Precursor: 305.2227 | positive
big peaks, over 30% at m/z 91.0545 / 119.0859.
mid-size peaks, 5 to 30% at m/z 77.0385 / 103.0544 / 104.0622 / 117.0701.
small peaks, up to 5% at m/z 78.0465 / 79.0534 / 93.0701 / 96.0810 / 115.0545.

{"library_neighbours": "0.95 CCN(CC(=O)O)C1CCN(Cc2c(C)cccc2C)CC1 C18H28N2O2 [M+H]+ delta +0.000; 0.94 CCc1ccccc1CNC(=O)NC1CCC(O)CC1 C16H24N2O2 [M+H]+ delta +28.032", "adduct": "[M+H]+", "neutral_mass": "304.2151", "candidate_formulas": "C11H28N8S (-1.1 ppm), C18H28N2O2 (+1.1 ppm), C15H29FN2O3 (-2.6 ppm); 10 CHNOPSFCl formulas within 10 ppm", "formula": "C18H28N2O2", "fragments": "119.0859 C9H11+, 117.0701 C9H9+, 104.0622 C8H8+, 103.0544 C8H7+, 91.0545 C7H7+", "smiles": "CCc1cccc(CN2CCCC(N(C)CC(=O)O)CC2)c1", "instrument": "Bruker timsTOF Pro 2", "collision_energy": "60 eV", "ccs": "170.5"}
